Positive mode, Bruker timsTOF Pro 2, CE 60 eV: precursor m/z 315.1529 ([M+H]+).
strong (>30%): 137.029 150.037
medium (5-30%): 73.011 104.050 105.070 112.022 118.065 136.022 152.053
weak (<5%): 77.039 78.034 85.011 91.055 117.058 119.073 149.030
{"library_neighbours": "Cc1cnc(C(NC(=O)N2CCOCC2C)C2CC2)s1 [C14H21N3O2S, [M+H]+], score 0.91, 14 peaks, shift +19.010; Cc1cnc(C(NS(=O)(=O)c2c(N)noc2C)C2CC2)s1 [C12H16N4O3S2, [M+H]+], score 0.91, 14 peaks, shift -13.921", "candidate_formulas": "C18H22N2OS (+1.1 ppm), C10H18N8O4 (+1.7 ppm), C10H18F4N6O (-7.0 ppm); 40 CHNOPSFCl formulas within 10 ppm", "formula": "C18H22N2OS", "fragments": "152.053 C8H10NS+; 150.037 C8H8NS+; 137.029 C7H7NS+; 112.022 C5H6NS+; 105.070 C8H9+", "smiles": "Cc1cnc(C(NC(=O)CC(C)c2ccccc2)C2CC2)s1"}
